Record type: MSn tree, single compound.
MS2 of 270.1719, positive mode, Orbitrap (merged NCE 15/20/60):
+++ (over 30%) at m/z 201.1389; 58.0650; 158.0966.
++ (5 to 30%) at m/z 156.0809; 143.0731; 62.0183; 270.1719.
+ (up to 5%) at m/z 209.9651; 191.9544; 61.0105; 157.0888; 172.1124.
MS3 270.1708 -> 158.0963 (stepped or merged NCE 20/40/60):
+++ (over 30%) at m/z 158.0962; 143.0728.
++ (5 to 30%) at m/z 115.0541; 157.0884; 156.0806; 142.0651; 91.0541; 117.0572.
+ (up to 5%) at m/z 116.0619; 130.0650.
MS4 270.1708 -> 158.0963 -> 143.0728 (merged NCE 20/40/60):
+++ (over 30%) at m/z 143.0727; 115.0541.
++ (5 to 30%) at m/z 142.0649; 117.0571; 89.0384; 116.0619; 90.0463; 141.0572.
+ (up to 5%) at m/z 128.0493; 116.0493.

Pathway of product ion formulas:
C15H20N5+ -(C4H8N4)-> C11H12N+ -(CH3)-> C10H9N+
State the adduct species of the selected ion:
[M+H]+
Predicted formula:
C15H19N5
Can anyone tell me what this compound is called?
rizatriptan
Structure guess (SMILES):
CN(C)CCc1c[nH]c2ccc(Cn3cncn3)cc12
